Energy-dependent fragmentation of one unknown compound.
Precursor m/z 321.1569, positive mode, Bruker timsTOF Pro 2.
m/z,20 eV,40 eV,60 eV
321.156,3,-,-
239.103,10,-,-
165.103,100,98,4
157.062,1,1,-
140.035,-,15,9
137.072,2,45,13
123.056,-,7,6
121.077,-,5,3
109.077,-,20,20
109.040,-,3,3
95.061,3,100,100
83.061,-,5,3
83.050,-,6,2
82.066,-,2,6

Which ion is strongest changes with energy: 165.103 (C9H13N2O+) at the low end, 95.061 (C5H7N2+) at the high end.
Q: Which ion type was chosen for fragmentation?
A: [M+H]+
Q: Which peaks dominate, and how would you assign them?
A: 165.103 C9H13N2O+; 140.035 C6H6NO3+; 137.072 C7H9N2O+; 109.077 C6H9N2+; 95.061 C5H7N2+
Q: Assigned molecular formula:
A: C15H20N4O4
Q: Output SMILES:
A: COCc1cc(C(=O)NC2CCCOC2c2cnn(C)c2)no1
Q: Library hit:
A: 5-(methoxymethyl)-N-[(2R,3S)-2-(1-methyl-1H-pyrazol-4-yl)oxan-3-yl]-1,2-oxazole-3-carboxamide
